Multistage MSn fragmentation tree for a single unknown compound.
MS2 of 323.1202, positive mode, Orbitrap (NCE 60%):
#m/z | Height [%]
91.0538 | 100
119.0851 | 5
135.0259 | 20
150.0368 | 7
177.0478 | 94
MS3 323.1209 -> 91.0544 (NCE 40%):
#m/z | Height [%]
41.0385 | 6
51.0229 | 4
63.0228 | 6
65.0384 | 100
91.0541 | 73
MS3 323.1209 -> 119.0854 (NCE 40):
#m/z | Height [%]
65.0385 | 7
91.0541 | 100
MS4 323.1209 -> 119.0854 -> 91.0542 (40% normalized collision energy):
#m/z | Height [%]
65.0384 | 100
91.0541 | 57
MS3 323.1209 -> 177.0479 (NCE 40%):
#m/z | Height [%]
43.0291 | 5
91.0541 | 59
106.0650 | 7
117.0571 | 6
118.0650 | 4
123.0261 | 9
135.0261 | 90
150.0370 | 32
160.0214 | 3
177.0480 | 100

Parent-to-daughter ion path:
C19H19N2OS+ -(C12H12N2OS)-> C7H7+
C19H19N2OS+ -(C10H8N2OS)-> C9H11+ -(C2H4)-> C7H7+
C19H19N2OS+ -(C10H10O)-> C9H9N2S+
1. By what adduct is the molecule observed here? [M+H]+
2. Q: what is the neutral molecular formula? C19H18N2OS
3. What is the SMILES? CCC(C(=O)Nc1nc(-c2ccccc2)cs1)c1ccccc1
